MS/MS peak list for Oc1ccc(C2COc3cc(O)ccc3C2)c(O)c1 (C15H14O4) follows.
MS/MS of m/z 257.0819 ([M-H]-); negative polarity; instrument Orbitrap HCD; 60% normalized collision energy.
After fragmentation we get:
big peaks (over 30%): 41.003 [C2HO-] 65.039 [C5H5-] 91.055 [C7H7-] 109.029 [C6H5O2-] 135.045 [C8H7O2-]
mid-size peaks (5 to 30%): 67.019 80.026 [C5H4O-] 93.034 [C6H5O-] 108.021 [C6H4O2-] 119.050 [C8H7O-] 121.029 [C7H5O2-] 133.029 [C8H5O2-] 147.045 [C9H7O2-] 173.060
small peaks (up to 5%): 129.071 197.060 [C13H9O2-]
